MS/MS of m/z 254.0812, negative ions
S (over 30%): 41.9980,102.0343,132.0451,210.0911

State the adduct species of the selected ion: [M-H]-. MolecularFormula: C15H13NO3. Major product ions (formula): 210.0911 C14H12NO-; 132.0451 C8H6NO-; 102.0343 C7H4N-; 41.9980 CNO-. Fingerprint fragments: 41.9980 = cyanate. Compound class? Benzene and substituted derivatives / Benzoic acids and derivatives. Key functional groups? carboxylic acid; amide; benzene ring. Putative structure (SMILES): O=C(NC(C(=O)O)c1ccccc1)c1ccccc1. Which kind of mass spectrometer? Orbitrap ID-X. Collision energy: 60% (normalized).
